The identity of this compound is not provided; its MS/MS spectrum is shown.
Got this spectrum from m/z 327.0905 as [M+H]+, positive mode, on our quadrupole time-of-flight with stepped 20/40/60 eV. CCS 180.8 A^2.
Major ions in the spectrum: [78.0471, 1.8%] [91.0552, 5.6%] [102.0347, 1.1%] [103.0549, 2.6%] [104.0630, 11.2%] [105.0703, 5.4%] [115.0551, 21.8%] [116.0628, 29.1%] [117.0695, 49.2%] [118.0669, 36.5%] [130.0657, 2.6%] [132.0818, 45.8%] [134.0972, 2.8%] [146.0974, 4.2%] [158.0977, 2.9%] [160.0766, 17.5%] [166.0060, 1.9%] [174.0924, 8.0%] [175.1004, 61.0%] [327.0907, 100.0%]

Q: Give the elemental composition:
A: C18H15ClN2O2
Q: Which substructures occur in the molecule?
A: amide; nitrile; benzene ring; aryl chloride
Q: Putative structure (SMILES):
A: N#Cc1ccc(OCC(=O)N2CCc3ccccc3C2)c(Cl)c1
Q: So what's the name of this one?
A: 3-chloro-4-[2-oxo-2-(1,2,3,4-tetrahydroisoquinolin-2-yl)ethoxy]benzonitrile
